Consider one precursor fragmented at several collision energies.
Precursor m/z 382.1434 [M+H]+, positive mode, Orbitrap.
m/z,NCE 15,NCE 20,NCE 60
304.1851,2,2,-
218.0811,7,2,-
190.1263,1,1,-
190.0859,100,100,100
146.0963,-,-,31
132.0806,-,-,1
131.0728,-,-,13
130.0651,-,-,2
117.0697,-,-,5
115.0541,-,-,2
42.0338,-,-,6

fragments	190.0859 C11H12NO2+, 146.0963 C10H12N+, 131.0728 C9H9N+
formula	C17H23N3O5S
smiles	COC(=O)N1CCc2ccccc2C1C(=O)N1CCN(S(C)(=O)=O)CC1
